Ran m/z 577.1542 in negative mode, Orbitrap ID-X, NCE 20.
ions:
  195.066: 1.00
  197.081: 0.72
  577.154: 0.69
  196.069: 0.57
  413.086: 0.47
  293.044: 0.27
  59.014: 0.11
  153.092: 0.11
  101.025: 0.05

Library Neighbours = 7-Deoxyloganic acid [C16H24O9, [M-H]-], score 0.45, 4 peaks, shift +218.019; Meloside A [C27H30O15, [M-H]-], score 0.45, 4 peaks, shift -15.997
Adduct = [M-H]-
Formula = C27H30O14
Diagnostic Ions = 59.014 = acetate or sugar cross-ring ion
Class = Flavonoid glycosides
Np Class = Shikimates and Phenylpropanoids / Flavonoids
Smiles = CC1OC(OC2C(c3c(O)cc4oc(-c5ccc(O)cc5)cc(=O)c4c3O)OC(CO)C(O)C2O)C(O)C(O)C1O
Name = isovitexin 2''-O-rhamnoside
Reported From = Tripterospermum japonicum, Tripterospermum chinense and 2 more
